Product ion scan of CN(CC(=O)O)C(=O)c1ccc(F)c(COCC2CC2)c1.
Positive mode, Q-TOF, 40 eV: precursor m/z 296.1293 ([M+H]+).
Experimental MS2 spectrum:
m/z 83.0298(39), 107.0292(30) "C7H4F+", 109.0450(609) "C7H6F+", 137.0402(1000) "C8H6FO+", 153.0341(53) "C8H6FO2+", 207.0818(73) "C12H12FO2+"
